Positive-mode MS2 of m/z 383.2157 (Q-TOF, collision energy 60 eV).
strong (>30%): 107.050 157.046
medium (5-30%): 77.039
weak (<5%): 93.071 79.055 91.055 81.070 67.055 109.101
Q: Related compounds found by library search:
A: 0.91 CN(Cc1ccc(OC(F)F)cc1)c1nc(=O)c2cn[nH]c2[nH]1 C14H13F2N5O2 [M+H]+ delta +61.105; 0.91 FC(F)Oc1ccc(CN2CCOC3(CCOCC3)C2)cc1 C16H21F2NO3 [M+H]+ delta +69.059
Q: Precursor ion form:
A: [M+H]+
Q: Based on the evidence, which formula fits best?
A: C20H28F2N2O3
Q: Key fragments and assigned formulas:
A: 157.046 C8H7F2O+
Q: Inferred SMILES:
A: CN(Cc1ccc(OC(F)F)cc1)C(=O)NC1CCOC2(CCCCC2)C1
Q: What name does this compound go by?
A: 3-{[4-(difluoromethoxy)phenyl]methyl}-3-methyl-1-{1-oxaspiro[5.5]undecan-4-yl}urea
